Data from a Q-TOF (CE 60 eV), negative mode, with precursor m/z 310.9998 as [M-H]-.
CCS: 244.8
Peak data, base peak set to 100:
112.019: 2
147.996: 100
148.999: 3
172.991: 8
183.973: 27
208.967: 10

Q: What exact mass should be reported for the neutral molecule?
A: 312.0068
Q: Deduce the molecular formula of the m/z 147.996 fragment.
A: C8H3ClN-
Q: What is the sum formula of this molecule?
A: C13H10Cl2N2O3
Q: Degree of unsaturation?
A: 9
Q: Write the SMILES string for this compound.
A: O=C(NC1(C(=O)O)CC1)c1[nH]c2ccc(Cl)cc2c1Cl
